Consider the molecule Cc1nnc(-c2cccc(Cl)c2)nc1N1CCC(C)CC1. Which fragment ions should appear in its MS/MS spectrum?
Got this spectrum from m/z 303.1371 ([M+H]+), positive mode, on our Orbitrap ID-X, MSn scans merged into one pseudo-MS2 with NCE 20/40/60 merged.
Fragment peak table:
{"ions": {"303.137": 1.000,"233.059": 0.186,"221.059": 0.031,"206.048": 0.022,"189.022": 0.022,"179.037": 0.115,"176.026": 0.027,"171.079": 0.022,"139.006": 0.083,"138.010": 0.392,"129.010": 0.067,"125.107": 0.060,"111.000": 0.023,"98.096": 0.148,"75.023": 0.125,"74.015": 0.023,"56.049": 0.074,"55.054": 0.094,"55.029": 0.024,"42.034": 0.020}}
